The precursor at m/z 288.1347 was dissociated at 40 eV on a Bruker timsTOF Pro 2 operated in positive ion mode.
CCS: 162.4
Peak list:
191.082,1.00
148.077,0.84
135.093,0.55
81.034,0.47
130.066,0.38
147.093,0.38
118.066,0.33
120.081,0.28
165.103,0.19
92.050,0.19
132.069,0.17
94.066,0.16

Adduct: [M+H]+
Neutral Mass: 287.1270
Precursor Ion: C15H18N3O3+
Formula: C15H17N3O3
Rdbe: 9
Groups: urea; pyridine; furan
Smiles: O=C(NCc1ccoc1)NC1CCOC1c1cccnc1
